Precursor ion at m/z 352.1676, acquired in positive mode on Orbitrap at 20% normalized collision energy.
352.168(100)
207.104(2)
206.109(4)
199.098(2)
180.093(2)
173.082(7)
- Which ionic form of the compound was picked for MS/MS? [M+H]+
- MolecularFormula: C18H18FN7
- Which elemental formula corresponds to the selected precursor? C18H19FN7+
- What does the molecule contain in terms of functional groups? pyridine, piperazine, pyrimidine, aryl fluoride
- Compound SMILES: N1(c2ncnc3cnccc23)CCN(c2ncnc(C3CC3)c2F)CC1
